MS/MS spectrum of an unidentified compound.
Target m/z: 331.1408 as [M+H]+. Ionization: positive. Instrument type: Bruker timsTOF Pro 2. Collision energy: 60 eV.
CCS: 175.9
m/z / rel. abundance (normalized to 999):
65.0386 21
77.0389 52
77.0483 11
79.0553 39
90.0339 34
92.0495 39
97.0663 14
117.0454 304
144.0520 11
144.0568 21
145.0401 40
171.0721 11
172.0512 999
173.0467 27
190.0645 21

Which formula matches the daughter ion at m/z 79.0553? C6H7+. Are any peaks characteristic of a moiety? 77.0389 = phenyl. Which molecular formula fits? C16H18N4O4. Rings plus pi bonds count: 10. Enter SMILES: O=C(NC(C(=O)O)C1CCCOC1)c1ncn(-c2ccccc2)n1.
